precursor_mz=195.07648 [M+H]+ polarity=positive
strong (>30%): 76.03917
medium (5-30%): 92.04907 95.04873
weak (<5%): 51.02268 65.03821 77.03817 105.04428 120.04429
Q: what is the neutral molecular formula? C9H10N2O3. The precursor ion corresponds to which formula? C9H11N2O3+. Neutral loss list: C2H5NO2 (glycine) to 120.04429. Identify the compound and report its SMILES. O=C(O)CNC(=O)Nc1ccccc1. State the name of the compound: [(anilinocarbonyl)amino]acetic acid. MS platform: Orbitrap ID-X. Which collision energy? NCE 15/20/60 merged.
